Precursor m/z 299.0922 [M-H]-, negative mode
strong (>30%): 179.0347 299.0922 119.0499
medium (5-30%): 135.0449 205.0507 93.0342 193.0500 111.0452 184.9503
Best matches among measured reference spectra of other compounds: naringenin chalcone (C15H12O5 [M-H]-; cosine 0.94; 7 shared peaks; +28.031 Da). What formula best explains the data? C17H16O5. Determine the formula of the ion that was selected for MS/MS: C17H15O5-. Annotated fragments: 205.0507 C11H9O4-, 193.0500 C10H9O4-, 179.0347 C9H7O4-, 135.0449 C8H7O2-, 119.0499 C8H7O-, 111.0452 C6H7O2-, 93.0342 C6H5O-. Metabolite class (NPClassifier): Shikimates and Phenylpropanoids > Flavonoids > Flavanones. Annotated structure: Cc1c(O)c(C)c2c(c1O)C(=O)CC(c1ccc(O)cc1)O2. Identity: Farrerol. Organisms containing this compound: Rhododendron dauricum, Rhododendron farrerae, Bauhinia glauca, Rhododendron spinuliferum and 1 more. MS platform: Orbitrap ID-X. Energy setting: NCE 30.
